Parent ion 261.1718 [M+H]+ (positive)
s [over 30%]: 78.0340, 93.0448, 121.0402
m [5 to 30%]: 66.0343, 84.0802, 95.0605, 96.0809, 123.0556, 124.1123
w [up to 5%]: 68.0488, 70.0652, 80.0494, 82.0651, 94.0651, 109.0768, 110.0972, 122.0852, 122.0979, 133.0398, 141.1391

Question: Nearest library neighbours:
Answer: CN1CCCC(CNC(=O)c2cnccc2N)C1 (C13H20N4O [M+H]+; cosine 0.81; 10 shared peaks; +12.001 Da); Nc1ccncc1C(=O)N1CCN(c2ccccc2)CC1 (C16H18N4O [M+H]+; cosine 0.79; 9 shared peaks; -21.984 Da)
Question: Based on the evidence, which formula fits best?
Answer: C14H20N4O
Question: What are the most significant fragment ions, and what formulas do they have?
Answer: 121.0402 C6H5N2O+, 96.0809 C6H10N+, 95.0605 C5H7N2+, 93.0448 C5H5N2+, 78.0340 C5H4N+
Question: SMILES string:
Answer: CC1CN2CCCC2CN1C(=O)c1cnccc1N
Question: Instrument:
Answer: Bruker timsTOF Pro 2
Question: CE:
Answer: 60 eV
Question: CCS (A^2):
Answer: 164.0
